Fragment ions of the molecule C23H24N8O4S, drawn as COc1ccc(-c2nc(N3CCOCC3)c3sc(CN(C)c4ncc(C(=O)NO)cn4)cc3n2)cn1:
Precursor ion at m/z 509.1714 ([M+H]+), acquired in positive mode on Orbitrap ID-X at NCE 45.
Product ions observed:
strong (>30%): 163.0613 [C7H7N4O+] 342.1148
medium (5-30%): 284.0735 297.0810 [C15H13N4OS+] 329.1075 [C16H17N4O2S+] 341.1075 [C17H17N4O2S+] 491.1616 [C23H23N8O3S+]
weak (<5%): 256.0542 [C13H10N3OS+] 270.0698 [C14H12N3OS+] 283.0793 392.1307
